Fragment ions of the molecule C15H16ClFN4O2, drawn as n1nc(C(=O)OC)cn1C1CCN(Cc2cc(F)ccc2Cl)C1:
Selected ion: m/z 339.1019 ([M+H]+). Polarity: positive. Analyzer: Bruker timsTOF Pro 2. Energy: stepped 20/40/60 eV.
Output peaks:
107.0295 [6] "C7H4F+", 108.0371 [4] "C7H5F+", 143.0063 [100] "C7H5ClF+", 172.0328 [17] "C8H8ClFN+", 212.0643 [23] "C11H12ClFN+", 251.0384 [5], 339.1026 [5] "C15H17ClFN4O2+"
Ion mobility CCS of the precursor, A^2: 179.1
